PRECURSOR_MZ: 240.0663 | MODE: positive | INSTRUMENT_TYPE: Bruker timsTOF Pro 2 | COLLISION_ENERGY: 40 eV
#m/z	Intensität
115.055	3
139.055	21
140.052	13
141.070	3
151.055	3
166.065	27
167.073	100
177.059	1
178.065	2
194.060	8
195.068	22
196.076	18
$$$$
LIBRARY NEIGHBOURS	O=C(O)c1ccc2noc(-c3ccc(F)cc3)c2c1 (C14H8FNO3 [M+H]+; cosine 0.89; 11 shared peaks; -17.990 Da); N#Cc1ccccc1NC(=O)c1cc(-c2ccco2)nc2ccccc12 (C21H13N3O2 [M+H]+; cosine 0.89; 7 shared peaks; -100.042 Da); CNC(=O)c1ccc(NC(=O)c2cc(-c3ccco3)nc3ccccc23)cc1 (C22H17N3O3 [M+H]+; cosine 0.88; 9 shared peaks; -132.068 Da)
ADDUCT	[M+H]+
NEUTRAL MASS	239.0582
CANDIDATE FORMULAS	C7H9N7OS (+0.4 ppm), C11H10FNO4 (-1.5 ppm), C14H9NO3 (+3.3 ppm); 18 CHNOPSFCl formulas within 10 ppm
FORMULA	C14H9NO3
FRAGMENTS	196.076 C13H10NO+; 195.068 C13H9NO+; 194.060 C13H8NO+; 167.073 C12H9N+; 166.065 C12H8N+
SMILES	O=C(O)c1ccc2noc(-c3ccccc3)c2c1
